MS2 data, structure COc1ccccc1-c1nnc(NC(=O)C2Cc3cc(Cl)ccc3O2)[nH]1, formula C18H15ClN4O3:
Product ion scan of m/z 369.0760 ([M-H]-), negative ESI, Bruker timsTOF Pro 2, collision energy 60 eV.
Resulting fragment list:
118.0298 (847), 145.0408 (46, C8H5N2O-), 150.9957 (23, C8H4ClO-), 153.0115 (205, C8H6ClO-), 174.0548 (999), 189.0774 (49, C9H9N4O-), 200.0342 (124), 201.0420 (55, C9H5N4O2-)
